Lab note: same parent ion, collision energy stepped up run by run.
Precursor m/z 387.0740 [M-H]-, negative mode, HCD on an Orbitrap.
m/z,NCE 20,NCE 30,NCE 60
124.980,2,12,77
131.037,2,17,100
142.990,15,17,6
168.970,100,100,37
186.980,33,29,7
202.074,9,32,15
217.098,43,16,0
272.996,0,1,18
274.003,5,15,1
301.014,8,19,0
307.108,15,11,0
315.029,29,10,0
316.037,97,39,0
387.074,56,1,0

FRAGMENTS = 316.037 C16H11ClNO4-; 307.108 C18H15N2O3-; 217.098 C12H13N2O2-; 202.074 C11H10N2O2-; 142.990 C6H4ClO2-; 124.980 C6H2ClO-
FORMULA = C19H17ClN2O5
SMILES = C(=O)(NCC)c1noc(-c2cc(Cl)c(O)cc2O)c1-c1ccc(OC)cc1
